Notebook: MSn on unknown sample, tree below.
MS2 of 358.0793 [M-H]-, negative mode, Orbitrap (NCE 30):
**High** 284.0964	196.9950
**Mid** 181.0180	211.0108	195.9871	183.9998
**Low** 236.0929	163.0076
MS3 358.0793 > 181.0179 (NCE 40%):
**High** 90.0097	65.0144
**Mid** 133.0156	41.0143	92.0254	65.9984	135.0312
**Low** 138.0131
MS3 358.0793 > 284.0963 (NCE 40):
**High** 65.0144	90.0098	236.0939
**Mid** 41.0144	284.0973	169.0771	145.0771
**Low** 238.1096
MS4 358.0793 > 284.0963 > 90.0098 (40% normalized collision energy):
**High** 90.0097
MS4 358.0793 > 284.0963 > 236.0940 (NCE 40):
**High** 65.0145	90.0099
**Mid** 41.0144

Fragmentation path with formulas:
C16H16N5OS2- -(C2H2OS)-> C14H14N5S- -(CH4S)-> C13H10N5-
Formula	C16H17N5OS2
Smiles	n1c(N)nc(SCC(=O)Nc2c(C)cccc2C)c(C#N)c1SC
